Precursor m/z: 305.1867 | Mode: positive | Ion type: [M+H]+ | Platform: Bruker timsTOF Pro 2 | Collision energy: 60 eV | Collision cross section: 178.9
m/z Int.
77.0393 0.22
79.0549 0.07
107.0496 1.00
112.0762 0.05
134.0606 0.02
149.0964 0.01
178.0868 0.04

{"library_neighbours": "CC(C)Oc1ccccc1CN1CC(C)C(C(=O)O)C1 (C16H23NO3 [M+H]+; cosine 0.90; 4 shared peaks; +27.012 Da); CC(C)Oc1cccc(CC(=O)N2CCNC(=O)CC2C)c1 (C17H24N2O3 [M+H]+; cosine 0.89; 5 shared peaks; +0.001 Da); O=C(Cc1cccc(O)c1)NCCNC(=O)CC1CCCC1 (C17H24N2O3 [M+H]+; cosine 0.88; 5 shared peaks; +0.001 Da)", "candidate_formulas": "C17H24N2O3 (+2.4 ppm), C15H26F2N2S (+3.1 ppm), C12H22F2N6O (-9.5 ppm); 15 CHNOPSFCl formulas within 10 ppm", "formula": "C17H24N2O3", "fragments": "178.0868 C10H12NO2+; 112.0762 C6H10NO+; 107.0496 C7H7O+; 79.0549 C6H7+; 77.0393 C6H5+", "rdbe": "7", "name": "3,3-dimethyl-4-{2-[3-(propan-2-yloxy)phenyl]acetyl}piperazin-2-one", "smiles": "CC(C)Oc1cccc(CC(=O)N2CCNC(=O)C2(C)C)c1"}
